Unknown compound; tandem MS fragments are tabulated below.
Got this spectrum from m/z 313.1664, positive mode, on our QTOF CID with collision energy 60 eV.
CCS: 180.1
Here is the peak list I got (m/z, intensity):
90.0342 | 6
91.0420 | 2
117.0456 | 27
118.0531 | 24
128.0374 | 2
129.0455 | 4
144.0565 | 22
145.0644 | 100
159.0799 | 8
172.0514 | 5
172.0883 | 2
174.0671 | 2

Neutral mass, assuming [M+H]+: 313.1664 - 1.0073 = 312.1591 Da.
Taking C17H20N4O2 from the 30 candidates at 10 ppm (+1.6 ppm error, RDBE 10).
Which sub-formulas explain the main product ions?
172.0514 C9H6N3O+, loss of C8H15NO
144.0565 C8H6N3+, loss of C9H15NO2
129.0455 C8H5N2+, loss of C9H16N2O2
90.0342 C6H4N+, loss of C11H17N3O2
Which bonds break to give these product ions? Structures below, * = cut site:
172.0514 *C(=O)c1ccc2c(N)ncnc2c1
144.0565 *c1ccc2c(N)ncnc2c1
129.0455 *c1ccc2c(*)ncnc2c1
On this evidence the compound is 7-[3-(cyclopropylmethyl)morpholine-4-carbonyl]quinazolin-4-amine (C17H20N4O2), SMILES Nc1ncnc2cc(C(=O)N3CCOCC3CC3CC3)ccc12.
